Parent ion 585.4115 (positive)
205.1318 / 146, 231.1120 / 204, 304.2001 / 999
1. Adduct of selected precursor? [2M+Na]+
2. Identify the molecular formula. C15H27N3O2
3. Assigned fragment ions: 304.2001 C15H27N3NaO2+, 231.1120 C13H15N2O2+, 205.1318 C10H18N2NaO+
4. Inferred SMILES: CC(C)CNC(=O)NC1CCC(C(=O)N2CCCC2)C1
5. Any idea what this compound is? 3-(2-methylpropyl)-1-[(1S,3R)-3-(pyrrolidine-1-carbonyl)cyclopentyl]urea
6. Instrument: Bruker timsTOF Pro 2
7. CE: 60 eV
8. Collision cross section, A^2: 245.7
